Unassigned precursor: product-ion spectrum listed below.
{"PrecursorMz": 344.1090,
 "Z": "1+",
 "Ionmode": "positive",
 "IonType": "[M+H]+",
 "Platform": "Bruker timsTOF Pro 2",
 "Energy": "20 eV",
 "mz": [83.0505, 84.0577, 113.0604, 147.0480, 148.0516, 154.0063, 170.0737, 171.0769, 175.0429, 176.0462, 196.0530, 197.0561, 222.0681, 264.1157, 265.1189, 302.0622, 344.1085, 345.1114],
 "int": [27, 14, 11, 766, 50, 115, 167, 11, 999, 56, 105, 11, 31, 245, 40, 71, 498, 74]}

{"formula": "C16H22ClNO3S", "smiles": "CC(C)N(C(=O)CC1(CS(C)(=O)=O)CC1)c1ccc(Cl)cc1"}
